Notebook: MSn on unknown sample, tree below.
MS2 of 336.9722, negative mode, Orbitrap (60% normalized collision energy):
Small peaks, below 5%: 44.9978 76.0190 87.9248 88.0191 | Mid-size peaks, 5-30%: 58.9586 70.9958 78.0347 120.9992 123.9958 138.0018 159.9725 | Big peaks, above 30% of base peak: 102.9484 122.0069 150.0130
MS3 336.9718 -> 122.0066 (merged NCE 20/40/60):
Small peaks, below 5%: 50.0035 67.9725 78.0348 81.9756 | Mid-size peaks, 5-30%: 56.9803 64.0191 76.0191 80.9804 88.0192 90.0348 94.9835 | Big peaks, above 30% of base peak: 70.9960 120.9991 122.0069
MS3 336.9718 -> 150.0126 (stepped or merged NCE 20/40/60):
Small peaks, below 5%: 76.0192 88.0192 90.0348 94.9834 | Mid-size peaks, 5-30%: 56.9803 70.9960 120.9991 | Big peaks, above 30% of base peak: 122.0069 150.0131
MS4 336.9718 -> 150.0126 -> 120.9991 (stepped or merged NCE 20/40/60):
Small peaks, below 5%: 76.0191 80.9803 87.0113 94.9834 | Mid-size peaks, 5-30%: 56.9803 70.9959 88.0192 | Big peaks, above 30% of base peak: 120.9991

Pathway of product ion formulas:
C13H7Cl2N4OS- -(C7H3Cl2NO)-> C6H4N3S- -(HN2)-> C6H3NS-
adduct: [M-H]-
formula: C13H8Cl2N4OS
smiles: O=C(Nc1ccc(Cl)c(Cl)c1)Nc1ccc2nnsc2c1
name: BTdCPU
